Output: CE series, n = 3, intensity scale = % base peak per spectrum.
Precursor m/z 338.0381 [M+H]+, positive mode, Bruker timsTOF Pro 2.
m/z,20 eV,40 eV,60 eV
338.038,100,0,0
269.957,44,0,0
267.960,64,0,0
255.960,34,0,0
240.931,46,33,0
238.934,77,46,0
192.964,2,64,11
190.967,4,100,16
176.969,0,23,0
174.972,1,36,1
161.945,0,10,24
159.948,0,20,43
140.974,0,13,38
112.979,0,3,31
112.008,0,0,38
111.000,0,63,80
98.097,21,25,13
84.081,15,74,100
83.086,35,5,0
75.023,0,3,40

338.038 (C13H18Cl2NO3S+) dominates at low energy and 84.081 (C5H10N+) at high energy.
Q: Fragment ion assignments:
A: 267.960 C8H8Cl2NO3S+; 255.960 C7H8Cl2NO3S+; 238.934 C7H5Cl2O3S+; 174.972 C7H5Cl2O+; 159.948 C6H2Cl2O+; 111.000 C6H4Cl+; 98.097 C6H12N+; 84.081 C5H10N+
Q: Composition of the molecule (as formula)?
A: C13H17Cl2NO3S
Q: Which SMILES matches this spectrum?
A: COc1c(S(=O)(=O)N2CCCCC2C)ccc(Cl)c1Cl
